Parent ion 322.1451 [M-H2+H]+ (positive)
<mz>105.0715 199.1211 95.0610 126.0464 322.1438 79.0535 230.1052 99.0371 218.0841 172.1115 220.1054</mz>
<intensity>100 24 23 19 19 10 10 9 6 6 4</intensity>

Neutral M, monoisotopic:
323.1546
Which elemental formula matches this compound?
C18H18FN5
Calculated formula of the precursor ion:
C18H17FN5+
Which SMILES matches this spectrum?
Fc1cnc(N2CCc3c(ncn3CCc3ccccc3)C2)nc1
Which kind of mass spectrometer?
Bruker timsTOF Pro 2
Which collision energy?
40 eV
